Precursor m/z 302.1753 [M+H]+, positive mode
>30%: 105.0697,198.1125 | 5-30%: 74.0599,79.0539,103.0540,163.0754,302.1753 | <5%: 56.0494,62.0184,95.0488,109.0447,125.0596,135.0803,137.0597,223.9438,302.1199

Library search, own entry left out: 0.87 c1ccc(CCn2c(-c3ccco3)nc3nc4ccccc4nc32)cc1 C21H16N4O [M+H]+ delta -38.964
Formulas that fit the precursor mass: C18H23NO3 (+0.8 ppm), C11H23N7OS (-1.5 ppm), C8H21F2N7O3 (+2.1 ppm), C13H26F3NOS (-2.3 ppm), C15H24FNO4 (-3.0 ppm); 10 CHNOPSFCl formulas within 5 ppm
MolecularFormula: C18H23NO3
Annotate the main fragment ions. 198.1125 C10H16NO3+; 163.0754 C10H11O2+; 125.0596 C7H9O2+; 105.0697 C8H9+; 103.0540 C8H7+; 79.0539 C6H7+; 74.0599 C3H8NO+; 56.0494 C3H6N+
Identify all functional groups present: alcohol; methoxy; secondary amine; benzene ring
Structure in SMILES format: COc1cccc(OCC(O)CNC(C)c2ccccc2)c1
Instrument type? Orbitrap ID-X
Which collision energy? NCE 20/30/60 merged
